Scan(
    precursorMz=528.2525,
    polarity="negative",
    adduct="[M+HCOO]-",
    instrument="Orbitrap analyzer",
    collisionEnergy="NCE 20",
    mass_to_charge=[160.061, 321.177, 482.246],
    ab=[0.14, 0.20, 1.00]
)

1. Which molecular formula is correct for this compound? C18H37N5O10
2. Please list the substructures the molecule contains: alcohol, primary amine, glycoside
3. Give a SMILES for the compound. NCC1OC(OC2C(N)CC(N)C(OC3OC(CO)C(O)C(N)C3O)C2O)C(N)C(O)C1O
4. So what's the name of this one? bekanamycin
5. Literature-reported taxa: Streptomyces kanamyceticus
